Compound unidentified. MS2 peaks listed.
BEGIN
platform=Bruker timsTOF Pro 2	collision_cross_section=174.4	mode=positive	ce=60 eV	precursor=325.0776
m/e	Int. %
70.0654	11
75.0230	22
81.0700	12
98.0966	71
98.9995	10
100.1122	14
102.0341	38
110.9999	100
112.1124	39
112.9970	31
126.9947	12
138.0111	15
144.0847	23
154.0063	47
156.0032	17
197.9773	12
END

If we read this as [M+H]+, the neutral should be 325.0776 - 1.0073 = 324.0703 Da.
90 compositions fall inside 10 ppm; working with C15H17ClN2O2S (+1.2 ppm; RDBE 8).
Interpretation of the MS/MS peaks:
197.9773 C8H5ClNOS+, loss of C7H13NO
154.0063 C7H5ClNO+, loss of C8H13NOS
144.0847 C7H14NS+, loss of C8H4ClNO2
112.1124 C7H14N+, loss of C8H4ClNO2S
102.0341 C7H4N+, loss of C8H14ClNO2S
100.1122 C6H14N+, loss of C9H4ClNO2S
98.0966 C6H12N+, loss of C9H6ClNO2S
Substructure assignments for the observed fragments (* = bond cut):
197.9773 *CSc1nc2cc(Cl)ccc2o1
154.0063 *c1nc2cc(Cl)ccc2o1
100.1122 *N1CCCC(C)C1
98.0966 *N1CCCC(C)C1
Compound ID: 2-[(5-chloro-1,3-benzoxazol-2-yl)sulfanyl]-1-(3-methylpiperidin-1-yl)ethan-1-one; molecular formula C15H17ClN2O2S; SMILES CC1CCCN(C(=O)CSc2nc3cc(Cl)ccc3o2)C1
